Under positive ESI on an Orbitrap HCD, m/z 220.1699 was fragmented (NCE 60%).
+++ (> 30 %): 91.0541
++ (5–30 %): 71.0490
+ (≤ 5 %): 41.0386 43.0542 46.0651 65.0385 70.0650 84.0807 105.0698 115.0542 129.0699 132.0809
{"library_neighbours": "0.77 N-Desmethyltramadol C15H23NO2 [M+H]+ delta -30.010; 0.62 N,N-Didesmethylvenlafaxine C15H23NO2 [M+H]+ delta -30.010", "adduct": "[M+H]+", "candidate_formulas": "C14H21NO (+1.4 ppm), C11H22FNO2 (-3.8 ppm)", "formula": "C14H21NO", "fragments": "91.0541 C7H7+; 84.0807 C5H10N+; 71.0490 C4H7O+", "groups": "secondary amine, benzene ring", "smiles": "CCNC(Cc1ccccc1)C1CCCO1", "name": "Zylofuramine"}
